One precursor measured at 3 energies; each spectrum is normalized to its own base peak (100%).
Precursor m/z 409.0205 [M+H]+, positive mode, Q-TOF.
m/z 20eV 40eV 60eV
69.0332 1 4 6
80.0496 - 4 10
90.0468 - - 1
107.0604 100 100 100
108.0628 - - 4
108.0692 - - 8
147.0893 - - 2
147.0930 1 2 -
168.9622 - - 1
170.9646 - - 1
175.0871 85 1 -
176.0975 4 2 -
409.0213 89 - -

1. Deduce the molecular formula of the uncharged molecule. C17H17BrN2O3S
2. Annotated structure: Cc1ccc(Br)cc1S(=O)(=O)Nc1ccc(NC(=O)C2CC2)cc1
